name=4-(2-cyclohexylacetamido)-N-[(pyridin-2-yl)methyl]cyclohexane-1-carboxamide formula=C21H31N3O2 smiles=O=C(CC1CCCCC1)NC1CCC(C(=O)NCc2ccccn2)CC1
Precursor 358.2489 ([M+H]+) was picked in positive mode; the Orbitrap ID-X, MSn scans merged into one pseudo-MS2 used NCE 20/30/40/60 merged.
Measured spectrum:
126.091 : 1000; 216.150 : 633; 109.076 : 611; 110.060 : 567; 65.038 : 536; 358.248 : 279; 92.049 : 196; 55.054 : 191; 44.013 : 158; 81.070 : 138; 217.134 : 126; 83.085 : 118
